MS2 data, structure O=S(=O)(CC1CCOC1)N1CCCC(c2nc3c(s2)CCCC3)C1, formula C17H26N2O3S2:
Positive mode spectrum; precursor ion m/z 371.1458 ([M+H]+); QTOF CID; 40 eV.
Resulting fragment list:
140.0532(0.13) "C7H10NS+"
149.0270(0.06) "C5H9O3S+"
152.0531(0.06) "C8H10NS+"
153.0608(0.06) "C8H11NS+"
154.0684(0.05) "C8H12NS+"
166.0688(0.61) "C9H12NS+"
179.0765(0.06) "C10H13NS+"
190.0687(0.05) "C11H12NS+"
192.0844(0.25) "C11H14NS+"
194.0995(0.18) "C11H16NS+"
206.0998(0.11) "C12H16NS+"
218.0858(0.04) "C9H16NO3S+"
221.1112(0.15) "C12H17N2S+"
223.1266(0.15) "C12H19N2S+"
235.1269(0.19)
371.1464(1.00) "C17H27N2O3S2+"
CCS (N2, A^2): 186.0
